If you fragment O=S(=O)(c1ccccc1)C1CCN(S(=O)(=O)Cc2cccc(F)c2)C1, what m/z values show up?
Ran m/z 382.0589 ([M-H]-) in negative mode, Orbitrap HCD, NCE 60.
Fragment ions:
strong (>30%): 141.002
medium (5-30%): 61.988 63.962
